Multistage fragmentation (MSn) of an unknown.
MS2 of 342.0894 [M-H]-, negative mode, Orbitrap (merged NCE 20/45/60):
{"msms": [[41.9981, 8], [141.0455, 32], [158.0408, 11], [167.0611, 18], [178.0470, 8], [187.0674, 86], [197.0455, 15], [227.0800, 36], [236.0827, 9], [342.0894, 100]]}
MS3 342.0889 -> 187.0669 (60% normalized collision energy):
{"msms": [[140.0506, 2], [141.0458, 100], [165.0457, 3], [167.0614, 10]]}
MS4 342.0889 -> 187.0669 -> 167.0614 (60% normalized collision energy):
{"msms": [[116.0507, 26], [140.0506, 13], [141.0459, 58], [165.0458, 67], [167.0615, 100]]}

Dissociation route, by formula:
C15H15F3N3OS- -(C4H7F2NOS)-> C11H8FN2- -(FH)-> C11H7N2-
Question: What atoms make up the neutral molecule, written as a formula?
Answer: C15H16F3N3OS
Question: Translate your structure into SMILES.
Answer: O=C(NCCc1c(C(F)(F)F)[nH]c2ccccc12)C1CSCN1
